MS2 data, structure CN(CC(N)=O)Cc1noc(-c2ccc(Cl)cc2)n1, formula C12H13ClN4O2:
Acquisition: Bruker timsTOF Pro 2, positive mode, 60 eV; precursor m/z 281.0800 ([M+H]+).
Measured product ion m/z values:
strong (>30%): 111.000 138.997
medium (5-30%): 75.023 128.050 137.002 163.019
weak (<5%): 91.054 128.047 137.007 138.012 162.008 162.012 163.013
CCS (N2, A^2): 167.5
